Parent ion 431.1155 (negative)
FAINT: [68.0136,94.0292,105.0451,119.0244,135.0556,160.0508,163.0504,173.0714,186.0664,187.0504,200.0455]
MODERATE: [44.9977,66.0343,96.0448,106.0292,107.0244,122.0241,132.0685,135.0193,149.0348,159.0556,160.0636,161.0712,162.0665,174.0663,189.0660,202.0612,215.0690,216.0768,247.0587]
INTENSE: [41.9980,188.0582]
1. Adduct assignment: [M+HCOO]-
2. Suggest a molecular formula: C19H16F2N4O3
3. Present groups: amide, benzene ring, pyridine, aryl fluoride
4. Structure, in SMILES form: O=C(Cn1cc(-c2nc(C3CC3)no2)ccc1=O)NCc1ccc(F)cc1F
5. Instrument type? Orbitrap ID-X
6. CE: NCE 60%
